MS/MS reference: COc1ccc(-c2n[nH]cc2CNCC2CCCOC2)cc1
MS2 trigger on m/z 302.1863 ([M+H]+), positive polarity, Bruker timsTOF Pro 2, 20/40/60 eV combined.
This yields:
187.0872; 1.00 / 172.0641; 0.11 / 160.0768; 0.11 / 170.0606; 0.08 / 117.0580; 0.07 / 144.0686; 0.06 / 145.0529; 0.06 / 143.0612; 0.04 / 140.0504; 0.04 / 133.0657; 0.03 / 155.0610; 0.03 / 171.0587; 0.02 / 156.0687; 0.02
CCS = 169.8
